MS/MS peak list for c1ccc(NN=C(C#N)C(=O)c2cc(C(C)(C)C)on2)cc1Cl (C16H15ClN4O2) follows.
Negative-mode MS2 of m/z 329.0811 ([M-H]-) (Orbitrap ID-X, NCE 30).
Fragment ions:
> 124.0763  100
> 126.0112  4
> 151.0065  4
> 178.0173  16
> 274.0743  4
